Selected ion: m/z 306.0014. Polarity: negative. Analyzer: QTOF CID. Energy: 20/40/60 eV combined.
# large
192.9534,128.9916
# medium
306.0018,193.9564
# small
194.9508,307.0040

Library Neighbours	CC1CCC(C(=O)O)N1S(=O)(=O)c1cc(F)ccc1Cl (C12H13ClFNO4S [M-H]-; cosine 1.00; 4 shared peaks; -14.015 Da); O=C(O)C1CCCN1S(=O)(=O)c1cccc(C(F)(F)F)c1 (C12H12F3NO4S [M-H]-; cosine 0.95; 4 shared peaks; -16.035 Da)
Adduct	[M-H]-
Formula	C11H11ClFNO4S
Fragments	192.9534 C6H3ClFO2S-, 128.9916 C6H3ClF-
Smiles	S(=O)(=O)(c1ccc(F)c(Cl)c1)N1CCCC1C(=O)O
